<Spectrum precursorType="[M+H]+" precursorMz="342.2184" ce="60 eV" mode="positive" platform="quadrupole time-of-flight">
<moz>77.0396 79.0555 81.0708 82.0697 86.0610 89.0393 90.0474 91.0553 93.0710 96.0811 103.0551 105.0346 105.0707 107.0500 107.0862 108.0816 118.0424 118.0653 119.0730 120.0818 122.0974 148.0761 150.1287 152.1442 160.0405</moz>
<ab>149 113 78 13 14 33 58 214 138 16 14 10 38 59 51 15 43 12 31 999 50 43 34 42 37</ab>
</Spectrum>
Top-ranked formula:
C20H27N3O2
What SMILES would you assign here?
CNC(=O)c1ccc(CNC(=O)N2CCCC3(CC=CCC3)C2)cc1
